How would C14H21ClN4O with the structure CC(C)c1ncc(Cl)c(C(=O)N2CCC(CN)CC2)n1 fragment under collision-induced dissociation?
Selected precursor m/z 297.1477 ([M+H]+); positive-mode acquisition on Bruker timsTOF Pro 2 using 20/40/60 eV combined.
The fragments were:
85.980;11
98.097;38
112.991;35
124.076;3
141.019;2
141.103;7
155.038;52
157.054;4
180.114;2
200.058;2
280.122;42
297.149;100
